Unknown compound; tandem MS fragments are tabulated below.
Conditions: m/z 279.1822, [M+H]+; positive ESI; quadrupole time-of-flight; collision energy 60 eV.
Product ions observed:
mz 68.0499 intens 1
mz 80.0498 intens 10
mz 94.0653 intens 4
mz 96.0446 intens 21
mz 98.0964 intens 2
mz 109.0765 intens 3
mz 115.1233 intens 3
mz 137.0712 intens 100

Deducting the [M+H]+ adduct from the precursor gives 279.1822 - 1.0073 = 278.1749 Da.
The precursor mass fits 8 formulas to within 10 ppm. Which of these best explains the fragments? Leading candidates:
C11H23FN4O3 -1.8 ppm, 4%
C14H22N4O2 +2.3 ppm, 100%
C12H27N2O3P -3.6 ppm, 4%
C9H23ClN8 +5.4 ppm, 73%
C11H26N4O2S -9.8 ppm, 4%
The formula C14H22N4O2 best accounts for the observed fragments, at +2.3 ppm and RDBE 6.
Annotated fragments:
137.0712 C7H9N2O+, loss of C7H14N2O
109.0765 C6H9N2+, loss of C8H14N2O2
96.0446 C5H6NO+, loss of C9H17N3O
94.0653 C6H8N+, loss of C8H15N3O2
80.0498 C5H6N+, loss of C9H17N3O2
The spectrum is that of 5-[2-(3,5-dimethylpiperazin-1-yl)-2-oxoethyl]-2,6-dimethyl-3,4-dihydropyrimidin-4-one, C14H22N4O2, SMILES Cc1nc(C)c(CC(=O)N2CC(C)NC(C)C2)c(=O)[nH]1.
